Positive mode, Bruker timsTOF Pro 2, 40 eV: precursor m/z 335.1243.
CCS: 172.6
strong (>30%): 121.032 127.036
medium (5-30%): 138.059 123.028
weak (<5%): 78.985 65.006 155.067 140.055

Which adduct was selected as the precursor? [M+H]+. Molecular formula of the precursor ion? C14H21F2N2O3S+. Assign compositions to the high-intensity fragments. 138.059 C4H12NO2S+; 127.036 C7H5F2+; 121.032 C4H9O2S+. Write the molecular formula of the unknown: C14H20F2N2O3S. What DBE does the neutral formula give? 5. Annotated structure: CCC(NC(=O)NCCCS(C)(=O)=O)c1cc(F)ccc1F. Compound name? 1-[1-(2,5-difluorophenyl)propyl]-3-(3-methanesulfonylpropyl)urea.
